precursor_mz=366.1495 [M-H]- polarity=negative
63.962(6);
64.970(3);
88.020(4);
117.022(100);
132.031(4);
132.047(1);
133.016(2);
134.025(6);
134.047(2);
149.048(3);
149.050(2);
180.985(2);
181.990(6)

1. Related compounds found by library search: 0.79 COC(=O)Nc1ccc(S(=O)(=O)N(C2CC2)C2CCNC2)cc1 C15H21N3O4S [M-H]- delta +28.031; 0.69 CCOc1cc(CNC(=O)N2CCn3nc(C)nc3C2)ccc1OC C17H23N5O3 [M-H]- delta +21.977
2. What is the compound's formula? C17H25N3O4S
3. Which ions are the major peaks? 181.990 C7H4NO3S-; 134.025 C7H4NO2-; 117.022 C7H3NO-; 88.020 C6H2N-; 63.962 O2S-
4. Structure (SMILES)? COC(=O)Nc1ccc(S(=O)(=O)N2CCC3(CCNCC3)CC2)cc1
5. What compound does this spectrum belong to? methyl N-(4-{3,9-diazaspiro[5.5]undecane-3-sulfonyl}phenyl)carbamate
6. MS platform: Bruker timsTOF Pro 2
7. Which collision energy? 60 eV
8. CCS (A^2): 192.1
